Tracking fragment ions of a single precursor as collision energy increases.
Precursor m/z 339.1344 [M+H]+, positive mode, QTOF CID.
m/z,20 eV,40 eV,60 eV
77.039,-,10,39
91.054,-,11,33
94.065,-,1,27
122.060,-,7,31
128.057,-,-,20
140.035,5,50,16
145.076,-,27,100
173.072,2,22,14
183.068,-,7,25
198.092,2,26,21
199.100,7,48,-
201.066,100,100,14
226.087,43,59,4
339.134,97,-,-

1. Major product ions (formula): 226.087 C14H12NO2+, 201.066 C11H9N2O2+, 199.100 C13H13NO+, 198.092 C13H12NO+, 183.068 C12H9NO+, 173.072 C10H9N2O+, 140.035 C6H6NO3+, 128.057 C5H8N2O2+
2. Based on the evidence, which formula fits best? C19H18N2O4
3. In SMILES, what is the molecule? COCc1cc(C(=O)N(C)c2ccccc2Oc2ccccc2)no1
4. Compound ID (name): 5-(methoxymethyl)-N-methyl-N-(2-phenoxyphenyl)-1,2-oxazole-3-carboxamide
